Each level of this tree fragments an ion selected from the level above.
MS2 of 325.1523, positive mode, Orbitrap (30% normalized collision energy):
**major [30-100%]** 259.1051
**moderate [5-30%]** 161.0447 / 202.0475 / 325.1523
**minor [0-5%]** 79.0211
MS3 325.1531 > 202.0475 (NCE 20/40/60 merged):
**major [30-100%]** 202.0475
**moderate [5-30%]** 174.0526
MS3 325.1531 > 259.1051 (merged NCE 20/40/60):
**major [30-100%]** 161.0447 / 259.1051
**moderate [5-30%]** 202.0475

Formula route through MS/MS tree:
C17H22N2NaO3+ -(C8H13N)-> C9H9NNaO3+
C17H22N2NaO3+ -(C5H6)-> C12H16N2NaO3+
What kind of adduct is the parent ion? [M+Na]+
Formula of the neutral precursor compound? C17H22N2O3
Compound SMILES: COc1cn(CC(=O)NCC2CC3C=CC2C3)c(C)cc1=O
